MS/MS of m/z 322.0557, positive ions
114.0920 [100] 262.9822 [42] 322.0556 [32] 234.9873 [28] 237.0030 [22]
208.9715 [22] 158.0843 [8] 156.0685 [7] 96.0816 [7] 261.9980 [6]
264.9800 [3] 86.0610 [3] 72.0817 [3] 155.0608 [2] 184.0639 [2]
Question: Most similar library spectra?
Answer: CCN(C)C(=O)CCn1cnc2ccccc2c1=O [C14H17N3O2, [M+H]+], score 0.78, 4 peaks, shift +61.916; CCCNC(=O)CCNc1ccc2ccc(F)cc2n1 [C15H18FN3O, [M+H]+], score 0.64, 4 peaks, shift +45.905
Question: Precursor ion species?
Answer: [M+H]+
Question: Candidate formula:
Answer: C14H16BrN3O
Question: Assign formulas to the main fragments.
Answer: 262.9822 C11H8BrN2O+; 237.0030 C10H10BrN2+; 234.9873 C10H8BrN2+; 208.9715 C8H6BrN2+; 158.0843 C10H10N2+; 156.0685 C10H8N2+; 114.0920 C6H12NO+; 96.0816 C6H10N+
Question: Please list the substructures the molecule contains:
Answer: amide, aniline nitrogen, nitrile, benzene ring, aryl bromide
Question: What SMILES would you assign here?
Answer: CCCNC(=O)C1CN(c2ccc(Br)cc2C#N)C1
Question: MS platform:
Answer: Bruker timsTOF Pro 2
Question: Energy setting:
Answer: 20 eV
Question: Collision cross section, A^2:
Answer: 170.7
